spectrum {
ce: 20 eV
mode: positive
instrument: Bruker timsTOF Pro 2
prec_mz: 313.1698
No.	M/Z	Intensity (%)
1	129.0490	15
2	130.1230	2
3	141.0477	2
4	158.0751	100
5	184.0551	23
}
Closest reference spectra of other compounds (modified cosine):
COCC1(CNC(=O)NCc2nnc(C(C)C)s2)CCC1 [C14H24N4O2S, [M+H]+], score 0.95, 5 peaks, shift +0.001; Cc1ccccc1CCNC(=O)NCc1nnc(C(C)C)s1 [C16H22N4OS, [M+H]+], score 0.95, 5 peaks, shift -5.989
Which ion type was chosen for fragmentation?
[M+H]+
Formulas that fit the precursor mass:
C14H30ClO3P (+1.3 ppm), C14H24N4O2S (+1.7 ppm), C10H24N4O7 (-6.3 ppm), C16H22F2N2O2 (-7.7 ppm), C11H28N4O2S2 (-9.1 ppm); 29 CHNOPSFCl formulas within 10 ppm
So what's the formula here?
C14H24N4O2S
Which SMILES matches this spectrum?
n1nc(CNC(=O)NC(C)C2CCOCC2)sc1C(C)C
